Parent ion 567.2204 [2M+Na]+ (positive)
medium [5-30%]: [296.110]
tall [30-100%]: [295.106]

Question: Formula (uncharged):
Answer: C15H16N2O3
Question: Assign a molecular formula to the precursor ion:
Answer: C30H32N4NaO6+
Question: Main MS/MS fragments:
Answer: 295.106 C15H16N2NaO3+
Question: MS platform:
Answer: Bruker timsTOF Pro 2
Question: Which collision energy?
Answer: 20 eV
Question: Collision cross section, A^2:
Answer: 222.9
